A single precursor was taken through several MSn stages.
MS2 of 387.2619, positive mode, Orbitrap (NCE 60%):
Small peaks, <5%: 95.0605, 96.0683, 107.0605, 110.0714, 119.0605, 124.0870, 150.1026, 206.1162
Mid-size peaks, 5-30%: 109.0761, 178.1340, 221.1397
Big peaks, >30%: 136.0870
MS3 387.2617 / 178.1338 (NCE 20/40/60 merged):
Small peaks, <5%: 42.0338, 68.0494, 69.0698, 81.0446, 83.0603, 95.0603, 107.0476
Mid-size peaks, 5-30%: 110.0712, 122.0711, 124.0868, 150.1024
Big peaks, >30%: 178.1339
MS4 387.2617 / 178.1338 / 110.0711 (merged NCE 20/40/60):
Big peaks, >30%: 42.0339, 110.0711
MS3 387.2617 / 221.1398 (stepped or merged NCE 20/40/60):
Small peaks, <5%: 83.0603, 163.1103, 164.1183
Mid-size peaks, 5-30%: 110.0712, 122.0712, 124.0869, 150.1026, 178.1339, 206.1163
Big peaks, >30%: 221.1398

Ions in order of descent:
C19H31N8O+, minus C9H15N5O gives C10H16N3+, minus C5H8 gives C5H8N3+
C19H31N8O+, minus C8H14N4 gives C11H17N4O+
{"adduct": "[M+H]+", "formula": "C19H30N8O", "smiles": "Cc1cc(N2CCCC(NC(=O)N(C)Cc3cnc(N(C)C)nc3)C2)n(C)n1"}
